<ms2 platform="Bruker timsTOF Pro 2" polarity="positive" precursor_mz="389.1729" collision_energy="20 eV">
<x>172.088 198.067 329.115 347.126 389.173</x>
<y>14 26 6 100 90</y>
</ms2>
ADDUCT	[M+H]+
FORMULA	C21H20N6O2
PRECURSOR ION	C21H21N6O2+
FRAGMENTS	347.126 C18H15N6O2+; 198.067 C11H8N3O+; 172.088 C10H10N3+
RDBE	15
SMILES	CC(C)n1nc(-c2ccco2)cc1NC(=O)c1ccc(Nc2ncccn2)cc1
